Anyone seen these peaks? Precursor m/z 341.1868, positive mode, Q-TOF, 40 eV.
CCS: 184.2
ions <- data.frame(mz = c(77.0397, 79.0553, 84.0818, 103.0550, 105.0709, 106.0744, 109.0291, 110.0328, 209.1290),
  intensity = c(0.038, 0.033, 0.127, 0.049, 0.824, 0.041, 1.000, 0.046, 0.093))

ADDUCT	[M+H]+
FORMULA	C20H24N2O3
SMILES	Cc1occc1C(=O)NC1CCN(C(=O)C(C)c2ccccc2)CC1
